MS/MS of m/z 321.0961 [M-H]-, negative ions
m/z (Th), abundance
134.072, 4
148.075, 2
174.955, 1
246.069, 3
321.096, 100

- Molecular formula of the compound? C13H18N6S2
- Assigned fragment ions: 246.069 C10H10N6S-
- Can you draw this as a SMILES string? CCCSCc1nnc2sc(-c3cc(C(C)C)[nH]n3)nn12
- Instrument: Orbitrap ID-X
- Which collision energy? NCE 20
